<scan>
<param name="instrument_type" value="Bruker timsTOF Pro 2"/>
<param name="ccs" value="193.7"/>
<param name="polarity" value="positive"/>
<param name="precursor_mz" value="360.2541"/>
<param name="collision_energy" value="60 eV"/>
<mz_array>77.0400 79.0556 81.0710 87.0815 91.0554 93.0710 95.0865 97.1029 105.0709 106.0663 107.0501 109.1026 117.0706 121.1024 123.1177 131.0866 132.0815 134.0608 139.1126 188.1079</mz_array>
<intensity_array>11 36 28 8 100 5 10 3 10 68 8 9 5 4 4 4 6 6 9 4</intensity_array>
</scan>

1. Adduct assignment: [M+H]+
2. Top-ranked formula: C22H33NO3
3. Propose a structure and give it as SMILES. CC(C)(C)C1CC(NC(=O)C(OC2CCCC2)c2ccccc2)CCO1
